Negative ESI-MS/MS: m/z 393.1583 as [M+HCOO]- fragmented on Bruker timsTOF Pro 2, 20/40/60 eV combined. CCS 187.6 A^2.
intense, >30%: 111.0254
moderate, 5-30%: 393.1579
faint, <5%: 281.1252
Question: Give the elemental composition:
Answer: C17H21FN4O3
Question: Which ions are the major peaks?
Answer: 111.0254 C6H4FO-
Question: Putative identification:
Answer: 3-(2-fluorophenoxy)-1-{3-hydroxy-3-[(1H-1,2,3-triazol-1-yl)methyl]piperidin-1-yl}propan-1-one
Question: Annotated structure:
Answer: O=C(CCOc1ccccc1F)N1CCCC(O)(Cn2ccnn2)C1
